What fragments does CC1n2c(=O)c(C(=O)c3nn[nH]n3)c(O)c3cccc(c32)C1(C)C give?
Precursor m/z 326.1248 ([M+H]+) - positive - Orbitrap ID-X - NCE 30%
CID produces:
274.1073	999
256.0964	802	C15H14NO3+
270.1125	436
269.1046	254
214.0496	144	C12H8NO3+
228.0652	60	C13H10NO3+
200.0336	42
326.1245	37	C16H16N5O3+
